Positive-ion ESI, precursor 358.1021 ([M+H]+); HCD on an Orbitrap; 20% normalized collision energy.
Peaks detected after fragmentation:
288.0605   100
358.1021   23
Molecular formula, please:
C18H16FN3O2S
Annotated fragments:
288.0605 C14H11FN3OS+
Report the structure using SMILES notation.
CCCC(=O)Nc1nc2ccc(NC(=O)c3ccccc3F)cc2s1
